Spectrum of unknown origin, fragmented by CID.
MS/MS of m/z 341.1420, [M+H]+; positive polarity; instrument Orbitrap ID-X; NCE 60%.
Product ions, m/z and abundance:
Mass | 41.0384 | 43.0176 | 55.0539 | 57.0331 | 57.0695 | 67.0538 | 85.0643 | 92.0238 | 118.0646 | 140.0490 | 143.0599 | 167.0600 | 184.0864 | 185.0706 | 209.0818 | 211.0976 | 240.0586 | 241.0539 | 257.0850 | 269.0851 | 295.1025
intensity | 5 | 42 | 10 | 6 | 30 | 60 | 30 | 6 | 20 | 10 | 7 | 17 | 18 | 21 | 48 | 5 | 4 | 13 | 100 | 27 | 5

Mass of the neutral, [M+H]+ basis: 341.1420 - 1.0073 = 340.1347 Da
Candidate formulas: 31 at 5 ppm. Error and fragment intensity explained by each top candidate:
C15H18F2N4O3 +0.1 ppm, 85%
C10H24N6O3S2 -1.2 ppm, 78%
C18H20N4OS -3.1 ppm, 99%
Taking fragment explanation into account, C18H20N4OS ranks highest (-3.1 ppm; RDBE 11).
Breaking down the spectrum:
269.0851 C14H13N4S+, loss of C4H8O
257.0850 C13H13N4S+, loss of C5H8O
209.0818 C12H9N4+, loss of C6H12OS
85.0643 C5H9O+, loss of C13H12N4S
67.0538 C5H7+, loss of C13H14N4OS
57.0695 C4H9+, loss of C14H12N4OS; butyl cation
43.0176 C2H3O+, loss of C16H18N4S
Give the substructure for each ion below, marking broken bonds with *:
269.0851 *CNc1nc(SC)nc(-c2ccc(C)cc2)c1C#N
257.0850 *Nc1nc(SC)nc(-c2ccc(C)cc2)c1C#N
209.0818 *Nc1nc(*)nc(-c2ccc(C)cc2)c1C#N
85.0643 *CC1CCCO1
Candidate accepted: CSc1nc(NCC2CCCO2)c(C#N)c(-c2ccc(C)cc2)n1, C18H20N4OS.
